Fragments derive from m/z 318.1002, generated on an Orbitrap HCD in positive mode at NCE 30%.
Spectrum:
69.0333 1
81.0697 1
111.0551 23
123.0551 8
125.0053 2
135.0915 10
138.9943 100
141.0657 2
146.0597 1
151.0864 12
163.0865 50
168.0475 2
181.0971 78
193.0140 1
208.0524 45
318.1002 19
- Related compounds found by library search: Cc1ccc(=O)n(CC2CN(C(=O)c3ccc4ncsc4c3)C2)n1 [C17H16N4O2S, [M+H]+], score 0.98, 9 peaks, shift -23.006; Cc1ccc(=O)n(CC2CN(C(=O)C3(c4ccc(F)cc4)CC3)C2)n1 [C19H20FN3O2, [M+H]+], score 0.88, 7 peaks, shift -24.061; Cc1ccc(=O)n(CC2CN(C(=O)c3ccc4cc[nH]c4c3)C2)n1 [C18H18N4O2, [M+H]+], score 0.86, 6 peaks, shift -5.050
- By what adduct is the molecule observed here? [M+H]+
- Formula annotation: C16H16ClN3O2
- Deduced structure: Cc1ccc(=O)n(CC2CN(C(=O)c3ccccc3Cl)C2)n1
